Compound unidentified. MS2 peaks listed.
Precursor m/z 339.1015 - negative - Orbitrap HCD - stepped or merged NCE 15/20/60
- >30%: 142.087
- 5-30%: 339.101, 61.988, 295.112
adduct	[M-H]-
neutral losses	CO2 (carbon dioxide) to 295.112
formula	C15H20N2O5S
rdbe	7
groups	carboxylic acid, sulfone, urea, benzene ring, piperidine
smiles	CS(=O)(=O)c1ccc(NC(=O)N2CCCC(CC(=O)O)C2)cc1
